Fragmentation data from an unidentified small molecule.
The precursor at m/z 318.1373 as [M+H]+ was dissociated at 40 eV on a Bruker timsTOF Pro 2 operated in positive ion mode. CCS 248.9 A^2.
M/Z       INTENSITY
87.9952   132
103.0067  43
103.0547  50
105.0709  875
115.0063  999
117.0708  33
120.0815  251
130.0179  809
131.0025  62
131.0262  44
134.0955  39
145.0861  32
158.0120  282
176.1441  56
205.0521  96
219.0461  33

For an [M+H]+ ion, the uncharged species has mass 318.1373 - 1.0073 = 317.1300 Da.
Elemental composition C17H20ClN3O (+1.7 ppm, RDBE 9), picked from 42 formulas within 10 ppm.
Interpretation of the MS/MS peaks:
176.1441 C12H18N+, loss of C5H3ClN2O
158.0120 C5H5ClN3O+, loss of C12H16
130.0179 C4H5ClN3+, loss of C13H16O
120.0815 C8H10N+, loss of C9H11ClN2O
115.0063 C4H4ClN2+, loss of C13H17NO
105.0709 C8H9+, loss of C9H12ClN3O
103.0547 C8H7+, loss of C9H14ClN3O
Interpreted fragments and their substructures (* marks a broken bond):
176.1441 *NC(CC(C)C)c1ccccc1C
158.0120 *NC(=O)c1ncncc1Cl
120.0815 *NC(*)c1ccccc1C
115.0063 *c1ncncc1Cl
So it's CC(C)CC(NC(=O)c1ncncc1Cl)c1ccccc1C, which fits C17H20ClN3O.
Caveat: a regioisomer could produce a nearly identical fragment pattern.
